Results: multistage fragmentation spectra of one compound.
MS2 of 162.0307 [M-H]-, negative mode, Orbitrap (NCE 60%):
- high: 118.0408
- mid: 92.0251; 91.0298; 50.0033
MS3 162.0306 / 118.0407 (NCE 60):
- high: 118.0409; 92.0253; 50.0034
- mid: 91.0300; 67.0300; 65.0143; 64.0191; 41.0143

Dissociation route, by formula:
C7H4N3O2-, minus CO2 gives C6H4N3-
1. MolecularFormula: C7H5N3O2
2. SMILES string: O=C(O)c1ncnc2[nH]ccc12
3. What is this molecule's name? 7H-PYRROLO[2,3-D]PYRIMIDINE-4-CARBOXYLIC ACID
